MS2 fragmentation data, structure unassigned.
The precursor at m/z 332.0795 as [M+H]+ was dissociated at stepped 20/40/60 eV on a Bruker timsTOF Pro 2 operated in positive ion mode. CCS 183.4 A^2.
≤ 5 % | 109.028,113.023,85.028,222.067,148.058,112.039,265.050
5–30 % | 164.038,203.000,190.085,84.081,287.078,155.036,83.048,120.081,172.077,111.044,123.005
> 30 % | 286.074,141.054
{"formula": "C13H17NO7S", "name": "(2R)-1-{[4-(methoxycarbonyl)-5-methylfuran-2-yl]sulfonyl}piperidine-2-carboxylic acid", "smiles": "C1(C(=O)O)CCCCN1S(=O)(=O)c1cc(C(=O)OC)c(C)o1"}
